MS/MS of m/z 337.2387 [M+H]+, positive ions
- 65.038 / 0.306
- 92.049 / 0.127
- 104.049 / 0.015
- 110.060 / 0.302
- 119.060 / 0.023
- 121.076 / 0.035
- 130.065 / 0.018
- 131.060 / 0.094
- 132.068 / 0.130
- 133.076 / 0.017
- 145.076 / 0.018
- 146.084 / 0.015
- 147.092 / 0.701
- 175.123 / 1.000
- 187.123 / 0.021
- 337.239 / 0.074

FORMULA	C21H28N4
FRAGMENTS	175.123 C11H15N2+, 147.092 C9H11N2+, 65.038 C5H5+
SMILES	c1ccc(N2CCN(Cc3cccnc3N3CCCCC3)CC2)cc1
INSTRUMENT	Orbitrap ID-X, MSn scans merged into one pseudo-MS2
COLLISION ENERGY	NCE 15/20/40/60 merged
